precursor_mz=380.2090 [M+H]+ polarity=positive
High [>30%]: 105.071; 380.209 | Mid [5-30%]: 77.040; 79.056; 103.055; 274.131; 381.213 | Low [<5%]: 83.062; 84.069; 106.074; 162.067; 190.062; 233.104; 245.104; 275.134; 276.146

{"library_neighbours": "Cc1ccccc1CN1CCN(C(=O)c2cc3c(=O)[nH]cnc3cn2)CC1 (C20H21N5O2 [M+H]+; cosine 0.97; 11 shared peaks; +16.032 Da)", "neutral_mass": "379.2008", "formula": "C21H25N5O2", "precursor_ion": "C21H26N5O2+", "smiles": "Cc1cc(C(=O)N2CCN(Cc3ccccc3C)CC2)c2c(=O)[nH]n(C)c2n1", "instrument": "Bruker timsTOF Pro 2", "collision_energy": "stepped 20/40/60 eV", "ccs": "192.1"}
